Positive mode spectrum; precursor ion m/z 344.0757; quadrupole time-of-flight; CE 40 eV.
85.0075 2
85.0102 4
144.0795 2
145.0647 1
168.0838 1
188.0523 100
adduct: [M+Na]+
candidate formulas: C9H16F4N3O3P (-0.2 ppm), C16H19NO2S2 (+2.4 ppm), C13H15ClF3N3O (+2.8 ppm); 65 CHNOPSFCl formulas within 10 ppm
formula: C16H19NO2S2
rdbe: 8
smiles: Cc1nc(-c2ccccc2)sc1CS(=O)(=O)C1CCCC1
name: 5-[(cyclopentanesulfonyl)methyl]-4-methyl-2-phenyl-1,3-thiazole
